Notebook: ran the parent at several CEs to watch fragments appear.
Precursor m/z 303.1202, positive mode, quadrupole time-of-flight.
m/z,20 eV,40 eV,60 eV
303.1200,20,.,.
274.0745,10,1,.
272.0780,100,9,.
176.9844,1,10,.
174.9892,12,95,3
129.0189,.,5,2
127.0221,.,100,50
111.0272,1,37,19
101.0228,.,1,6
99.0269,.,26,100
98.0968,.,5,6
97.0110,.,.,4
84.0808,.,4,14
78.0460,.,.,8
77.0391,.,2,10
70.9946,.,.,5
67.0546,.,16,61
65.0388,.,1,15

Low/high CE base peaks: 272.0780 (C12H18NO2S2+) / 99.0269 (C5H7S+).
1. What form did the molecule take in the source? [M+H]+
2. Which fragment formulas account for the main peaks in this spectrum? 272.0780 C12H18NO2S2+, 174.9892 C6H7O2S2+, 111.0272 C6H7S+, 99.0269 C5H7S+, 84.0808 C5H10N+, 67.0546 C5H7+, 65.0388 C5H5+
3. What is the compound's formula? C13H22N2O2S2
4. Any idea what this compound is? ({1-[(4,5-dimethylthiophen-2-yl)sulfonyl]piperidin-4-yl}methyl)(methyl)amine
5. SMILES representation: CNCC1CCN(S(=O)(=O)c2cc(C)c(C)s2)CC1
